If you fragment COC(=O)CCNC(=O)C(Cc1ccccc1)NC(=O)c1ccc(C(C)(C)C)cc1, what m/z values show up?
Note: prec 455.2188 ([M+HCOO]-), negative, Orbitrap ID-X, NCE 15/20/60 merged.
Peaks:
**large** 323.175 409.212
**medium** 41.998 44.998 146.060 176.107
